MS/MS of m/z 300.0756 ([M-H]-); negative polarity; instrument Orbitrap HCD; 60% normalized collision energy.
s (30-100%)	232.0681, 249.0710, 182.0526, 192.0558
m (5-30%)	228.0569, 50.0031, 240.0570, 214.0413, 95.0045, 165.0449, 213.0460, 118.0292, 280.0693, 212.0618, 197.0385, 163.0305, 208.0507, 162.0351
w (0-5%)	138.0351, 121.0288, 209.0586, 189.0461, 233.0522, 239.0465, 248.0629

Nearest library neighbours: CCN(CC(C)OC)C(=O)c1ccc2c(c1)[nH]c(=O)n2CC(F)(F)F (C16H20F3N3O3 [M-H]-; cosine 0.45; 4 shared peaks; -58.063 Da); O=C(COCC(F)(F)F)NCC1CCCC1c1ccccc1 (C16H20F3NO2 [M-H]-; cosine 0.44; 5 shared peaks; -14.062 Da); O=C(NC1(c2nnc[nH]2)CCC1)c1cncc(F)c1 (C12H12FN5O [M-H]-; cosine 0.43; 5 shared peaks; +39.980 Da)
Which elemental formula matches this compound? C13H11F4N3O
Annotated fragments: 249.0710 C12H9F2N3O-, 240.0570 C13H7FN3O-, 232.0681 C12H8F2N3-, 228.0569 C12H7FN3O-, 192.0558 C12H6N3-
Total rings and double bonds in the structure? 8
Chemical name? N-[4-(difluoromethoxy)phenyl]-6-(difluoromethyl)-2-methylpyrimidin-4-amine
Best-matching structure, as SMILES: Cc1nc(Nc2ccc(OC(F)F)cc2)cc(C(F)F)n1
